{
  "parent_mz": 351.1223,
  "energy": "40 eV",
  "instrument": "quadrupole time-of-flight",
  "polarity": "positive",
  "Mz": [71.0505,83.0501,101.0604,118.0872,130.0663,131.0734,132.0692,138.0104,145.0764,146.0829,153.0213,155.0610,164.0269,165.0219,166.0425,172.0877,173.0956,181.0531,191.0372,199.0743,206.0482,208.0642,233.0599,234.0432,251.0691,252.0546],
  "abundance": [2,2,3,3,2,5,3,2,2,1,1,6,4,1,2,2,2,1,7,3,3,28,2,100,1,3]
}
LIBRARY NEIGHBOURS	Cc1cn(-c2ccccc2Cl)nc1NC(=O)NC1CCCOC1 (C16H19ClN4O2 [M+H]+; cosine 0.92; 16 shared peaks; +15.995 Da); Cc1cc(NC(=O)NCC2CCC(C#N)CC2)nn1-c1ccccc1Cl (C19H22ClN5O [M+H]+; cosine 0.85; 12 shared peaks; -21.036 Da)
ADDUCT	[M+H]+
NEUTRAL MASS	350.1146
CANDIDATE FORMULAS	C16H19ClN4O3 (+1.3 ppm), C14H15FN6O4 (+3.3 ppm), C17H19F5S (+6.5 ppm), C11H17ClF2N8O (-9.0 ppm), C11H15N10O2P (+9.5 ppm); 99 CHNOPSFCl formulas within 10 ppm
FORMULA	C16H19ClN4O3
FRAGMENTS	234.0432 C11H9ClN3O+; 208.0642 C10H11ClN3+; 191.0372 C10H8ClN2+
RDBE	9
SMILES	Cc1cn(-c2ccccc2Cl)nc1NC(=O)NC1(CO)CCOC1
